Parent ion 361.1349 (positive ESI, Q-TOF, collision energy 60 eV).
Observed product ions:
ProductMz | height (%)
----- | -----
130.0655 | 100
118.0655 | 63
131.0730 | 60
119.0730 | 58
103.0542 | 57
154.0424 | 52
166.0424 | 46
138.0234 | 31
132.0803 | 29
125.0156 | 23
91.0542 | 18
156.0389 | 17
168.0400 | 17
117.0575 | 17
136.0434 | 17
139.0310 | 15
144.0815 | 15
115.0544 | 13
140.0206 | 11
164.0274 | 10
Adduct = [M+H]+
Formula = C16H25ClN2O3S
Groups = tertiary amine; sulfonamide; benzene ring; morpholine; aryl chloride
Smiles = CCS(=O)(=O)NCCN1CC(c2ccccc2Cl)OCC1(C)C
